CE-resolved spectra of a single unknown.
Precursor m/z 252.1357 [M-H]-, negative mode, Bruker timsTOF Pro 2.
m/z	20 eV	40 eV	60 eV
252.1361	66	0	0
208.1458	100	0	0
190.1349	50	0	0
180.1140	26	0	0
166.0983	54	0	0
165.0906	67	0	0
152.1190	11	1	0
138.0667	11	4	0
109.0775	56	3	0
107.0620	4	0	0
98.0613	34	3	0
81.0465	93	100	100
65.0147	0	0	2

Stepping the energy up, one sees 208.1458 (C11H18N3O-) lose its lead to 81.0465 (C4H5N2-).
Question: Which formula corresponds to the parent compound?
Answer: C12H19N3O3
Question: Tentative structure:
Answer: CCCN(CC(=O)O)C(=O)c1cc(C)nn1CC
